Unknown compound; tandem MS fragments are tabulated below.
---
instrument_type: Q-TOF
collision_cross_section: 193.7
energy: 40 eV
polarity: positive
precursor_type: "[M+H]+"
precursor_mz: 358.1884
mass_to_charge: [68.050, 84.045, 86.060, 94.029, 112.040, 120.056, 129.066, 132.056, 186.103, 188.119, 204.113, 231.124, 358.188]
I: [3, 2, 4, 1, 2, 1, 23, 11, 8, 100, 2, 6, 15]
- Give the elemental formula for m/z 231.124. C12H15N4O+
- Neutral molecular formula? C18H23N5O3
- Unsaturation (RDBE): 10
- Suggested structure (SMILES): CC(=O)N1CC(O)CC1c1nc(-c2ccnc(N3CCCCC3)c2)no1
